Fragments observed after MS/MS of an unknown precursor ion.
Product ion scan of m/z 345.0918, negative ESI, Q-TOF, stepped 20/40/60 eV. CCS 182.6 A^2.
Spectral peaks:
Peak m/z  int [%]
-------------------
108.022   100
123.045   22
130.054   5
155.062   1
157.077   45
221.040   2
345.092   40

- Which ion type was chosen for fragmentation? [M-H]-
- Neutral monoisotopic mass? 346.0987
- Major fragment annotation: 130.054 C8H6N2-, 123.045 C7H7O2-, 108.022 C6H4O2-
- What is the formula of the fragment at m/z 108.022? C6H4O2-
- Molecular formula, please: C17H18N2O4S
- Annotated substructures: methoxy, aniline nitrogen, nitrile, sulfonamide, benzene ring
- What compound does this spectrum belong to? N-[4-(cyanomethyl)phenyl]-2-(4-methoxyphenoxy)ethane-1-sulfonamide
- Structure, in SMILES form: COc1ccc(OCCS(=O)(=O)Nc2ccc(CC#N)cc2)cc1
